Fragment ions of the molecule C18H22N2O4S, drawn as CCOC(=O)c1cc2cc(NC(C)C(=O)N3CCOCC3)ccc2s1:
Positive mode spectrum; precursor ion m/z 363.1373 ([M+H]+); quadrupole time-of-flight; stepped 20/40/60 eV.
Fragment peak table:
pk 134.0189 10 (C8H6S+) | pk 174.0374 9 (C10H8NS+) | pk 175.0447 7 | pk 176.0510 6 | pk 220.0433 58 (C11H10NO2S+) | pk 248.0746 100 (C13H14NO2S+) | pk 250.0721 7 | pk 363.1373 8 (C18H23N2O4S+)
